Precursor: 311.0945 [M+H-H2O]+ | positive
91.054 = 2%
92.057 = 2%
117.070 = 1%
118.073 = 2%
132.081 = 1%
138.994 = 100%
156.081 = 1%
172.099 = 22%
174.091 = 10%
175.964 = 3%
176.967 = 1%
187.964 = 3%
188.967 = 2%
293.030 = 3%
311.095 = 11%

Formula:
C18H17ClN2O2
List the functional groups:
amide, alcohol, benzene ring, indole, aryl chloride
Structure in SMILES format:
c1c(C(O)CNC(=O)c2cccc(Cl)c2)c2ccccc2n1C
Instrument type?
Orbitrap ID-X
Which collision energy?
NCE 30
